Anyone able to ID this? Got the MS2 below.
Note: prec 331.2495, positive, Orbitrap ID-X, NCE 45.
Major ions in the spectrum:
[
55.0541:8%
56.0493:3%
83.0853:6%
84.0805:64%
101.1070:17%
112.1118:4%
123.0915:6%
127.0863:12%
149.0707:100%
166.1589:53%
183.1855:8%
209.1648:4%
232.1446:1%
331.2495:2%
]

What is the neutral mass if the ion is [M+H]+? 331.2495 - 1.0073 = 330.2422 Da.
Candidates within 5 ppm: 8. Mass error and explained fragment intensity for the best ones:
C19H30N4O +0.8 ppm, 100%
C16H31FN4O2 -2.7 ppm, 65%
C17H35N2O2P -4.2 ppm, 65%
In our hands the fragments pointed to C19H30N4O: +0.8 ppm, RDBE 7.
Interpretation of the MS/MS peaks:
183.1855 C11H23N2+, loss of C8H8N2O
166.1589 C11H20N+, loss of C8H11N3O
149.0707 C8H9N2O+, loss of C11H22N2
127.0863 C6H11N2O+, loss of C13H20N2
101.1070 C5H13N2+, loss of C14H18N2O
84.0805 C5H10N+, loss of C14H21N3O
55.0541 C4H7+, loss of C15H24N4O
Substructures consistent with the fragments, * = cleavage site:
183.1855 *NCC1CCCN1C1CCCCC1
166.1589 *CC1CCCN1C1CCCCC1
149.0707 *C(=O)Nc1ccc(C)nc1C
127.0863 *C(=O)NCC1CCCN1*
Structure: Cc1ccc(NC(=O)NCC2CCCN2C2CCCCC2)c(C)n1 (C19H30N4O).
